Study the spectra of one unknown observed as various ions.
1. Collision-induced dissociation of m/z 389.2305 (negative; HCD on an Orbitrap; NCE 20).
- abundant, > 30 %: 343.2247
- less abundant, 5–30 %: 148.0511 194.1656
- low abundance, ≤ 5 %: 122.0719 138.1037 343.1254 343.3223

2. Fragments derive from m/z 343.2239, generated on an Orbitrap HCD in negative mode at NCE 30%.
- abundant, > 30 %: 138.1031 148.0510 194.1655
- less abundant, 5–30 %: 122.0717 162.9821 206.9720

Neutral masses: 344.2323 from 389.2305 as [M+HCOO]-; 344.2312 from 343.2239 as [M-H]-.
FORMULA	C18H28N6O
FRAGMENTS	from the [M-H]- precursor, 194.1655 C11H20N3-, 148.0510 C7H6N3O-, 138.1031 C7H12N3-, 122.0717 C6H8N3-
SMILES	Cc1nccc(CNC(=O)Nc2cc(C(C)(C)C)nn2C(C)(C)C)n1
